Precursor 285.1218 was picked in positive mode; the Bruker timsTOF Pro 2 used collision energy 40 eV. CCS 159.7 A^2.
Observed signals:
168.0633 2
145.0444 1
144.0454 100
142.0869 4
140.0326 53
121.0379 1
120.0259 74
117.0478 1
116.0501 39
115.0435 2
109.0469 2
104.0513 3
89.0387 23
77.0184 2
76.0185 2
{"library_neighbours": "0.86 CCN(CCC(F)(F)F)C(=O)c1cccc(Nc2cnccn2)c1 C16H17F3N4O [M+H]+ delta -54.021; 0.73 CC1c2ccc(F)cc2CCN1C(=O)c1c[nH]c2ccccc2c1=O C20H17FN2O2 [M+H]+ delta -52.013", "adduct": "[M+H]+", "formula": "C14H15F3N2O", "fragments": "144.0454 C9H6NO+; 140.0326 C4H5F3NO+; 120.0259 C4H4F2NO+", "groups": "amide, benzene ring, indole, trifluoromethyl", "smiles": "CCN(CCC(F)(F)F)C(=O)c1cc2ccccc2[nH]1"}
